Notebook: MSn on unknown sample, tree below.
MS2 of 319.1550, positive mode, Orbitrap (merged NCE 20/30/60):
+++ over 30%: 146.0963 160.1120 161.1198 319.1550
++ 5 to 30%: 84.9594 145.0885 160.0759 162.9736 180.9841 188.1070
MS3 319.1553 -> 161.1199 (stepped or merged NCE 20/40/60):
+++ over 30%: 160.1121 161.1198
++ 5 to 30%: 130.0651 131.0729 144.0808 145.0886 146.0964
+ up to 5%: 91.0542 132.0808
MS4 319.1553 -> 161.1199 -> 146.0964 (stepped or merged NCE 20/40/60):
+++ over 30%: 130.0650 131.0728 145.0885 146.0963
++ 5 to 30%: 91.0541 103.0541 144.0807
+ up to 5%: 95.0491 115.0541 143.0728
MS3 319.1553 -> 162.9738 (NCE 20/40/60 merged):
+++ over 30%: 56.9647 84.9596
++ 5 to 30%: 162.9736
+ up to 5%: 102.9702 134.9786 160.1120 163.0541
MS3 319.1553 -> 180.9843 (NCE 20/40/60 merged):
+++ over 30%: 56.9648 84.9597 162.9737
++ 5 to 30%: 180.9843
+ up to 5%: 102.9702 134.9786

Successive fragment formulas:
C19H19N4O+ -(C8H4N3O)-> C11H15N+ -(CH3)-> C10H12N+
{"adduct": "[M+H]+", "formula": "C19H18N4O", "smiles": "Cc1cc(C)c2c(c1)CCCN2C(=O)c1nnc2ccccc2n1"}
